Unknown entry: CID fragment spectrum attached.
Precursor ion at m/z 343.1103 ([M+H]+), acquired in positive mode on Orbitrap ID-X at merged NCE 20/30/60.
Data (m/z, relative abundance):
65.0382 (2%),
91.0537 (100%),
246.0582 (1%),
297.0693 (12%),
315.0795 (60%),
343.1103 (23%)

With [M+H]+ as the ion type, we get M = 343.1103 - 1.0073 = 342.1030.
5 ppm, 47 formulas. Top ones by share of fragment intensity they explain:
C19H11FN6 +0.3 ppm, 100%
C10H14N8O6 -1.8 ppm, 100%
C18H18N2O3S -2.3 ppm, 100%
C12H17F3N2O6 -2.5 ppm, 100%
C16H12F2N6O -3.0 ppm, 100%
Candidates C18H18N2O3S and C19H11FN6 explain the spectrum equally; C18H18N2O3S is correct (-2.3 ppm, RDBE 11).
Product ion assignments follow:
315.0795 C16H15N2O3S+, loss of ethylene (C2H4)
297.0693 C16H13N2O2S+, loss of ethanol (C2H6O)
91.0537 C7H7+, loss of C11H12N2O3S; benzyl/tropylium
Substructures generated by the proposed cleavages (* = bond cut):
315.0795 *OC(=O)c1sc(C)c2c(=O)n(Cc3ccccc3)c(C)nc12
297.0693 *C(=O)c1sc(C)c2c(=O)n(Cc3ccccc3)c(C)nc12
91.0537 *Cc1ccccc1
Structure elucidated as CCOC(=O)c1sc(C)c2c(=O)n(Cc3ccccc3)c(C)nc12; its formula is C18H18N2O3S.
